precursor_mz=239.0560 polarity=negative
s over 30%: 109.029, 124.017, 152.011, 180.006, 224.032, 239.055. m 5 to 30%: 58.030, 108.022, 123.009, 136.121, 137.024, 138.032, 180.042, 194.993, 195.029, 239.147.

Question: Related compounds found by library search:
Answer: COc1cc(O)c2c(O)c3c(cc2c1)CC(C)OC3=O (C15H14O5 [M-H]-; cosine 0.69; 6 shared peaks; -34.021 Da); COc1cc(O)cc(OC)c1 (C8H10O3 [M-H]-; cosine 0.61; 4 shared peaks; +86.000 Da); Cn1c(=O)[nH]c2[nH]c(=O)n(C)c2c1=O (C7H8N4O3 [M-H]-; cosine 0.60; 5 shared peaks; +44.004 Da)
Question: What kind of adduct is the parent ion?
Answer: [M-H]-
Question: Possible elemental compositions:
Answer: C9H14F2O3S (+0.4 ppm), C11H12O6 (-0.5 ppm), C7H9ClN8 (-2.5 ppm), C9H12ClF3N2 (-3.5 ppm), C10H7F3N4 (+4.1 ppm); 9 CHNOPSFCl formulas within 5 ppm
Question: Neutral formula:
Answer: C11H12O6
Question: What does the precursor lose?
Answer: CH3 (a methyl radical) to 224.032
Question: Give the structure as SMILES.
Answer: COc1c(O)cc2c(c1O)C(C(C)O)OC2=O
Question: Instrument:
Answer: Orbitrap ID-X
Question: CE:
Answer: stepped or merged NCE 20/30/60
